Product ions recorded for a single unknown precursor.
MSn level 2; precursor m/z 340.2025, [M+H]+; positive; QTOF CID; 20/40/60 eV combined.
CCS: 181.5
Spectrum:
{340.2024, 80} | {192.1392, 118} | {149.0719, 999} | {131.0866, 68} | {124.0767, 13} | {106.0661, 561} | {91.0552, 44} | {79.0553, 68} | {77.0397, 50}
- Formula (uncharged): C20H25N3O2
- Which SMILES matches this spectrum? Cc1cccc(CNC(=O)N2CCOC(CCc3ccccc3)C2)n1
